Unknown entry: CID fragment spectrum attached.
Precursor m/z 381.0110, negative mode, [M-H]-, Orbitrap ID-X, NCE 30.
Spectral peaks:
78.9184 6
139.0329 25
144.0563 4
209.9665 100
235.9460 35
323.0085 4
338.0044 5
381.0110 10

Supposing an [M-H]- ion, M works out to 381.0110 + 1.0073 = 382.0183 Da.
Allowing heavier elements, C16H11BrN6O fits at +1.3 ppm (RDBE 14).
Working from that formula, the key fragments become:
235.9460 C8H3BrN3O-, loss of C8H7N3
209.9665 C7H5BrN3-, loss of C9H5N3O
144.0563 C8H6N3-, loss of C8H4BrN3O
78.9184 Br-, loss of C16H10N6O; bromide
Assign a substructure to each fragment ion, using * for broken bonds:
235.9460 *C(=O)Nc1n[nH]c2cc(Br)ccc12
209.9665 *Nc1n[nH]c2cc(Br)ccc12
144.0563 *c1cc(-c2cccnc2)n[nH]1
Spectrum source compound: O=C(Nc1n[nH]c2cc(Br)ccc12)c1cc(-c2cccnc2)n[nH]1, C16H11BrN6O.
